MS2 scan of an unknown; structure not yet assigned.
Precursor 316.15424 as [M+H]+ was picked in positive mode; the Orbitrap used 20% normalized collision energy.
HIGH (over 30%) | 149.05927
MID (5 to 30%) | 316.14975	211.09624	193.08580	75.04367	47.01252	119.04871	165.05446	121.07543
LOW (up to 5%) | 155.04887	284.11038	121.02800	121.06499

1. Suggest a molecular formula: C18H21NO4
2. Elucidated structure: COc1ccc(C2(CNC(=O)c3ccco3)CCOCC2)cc1
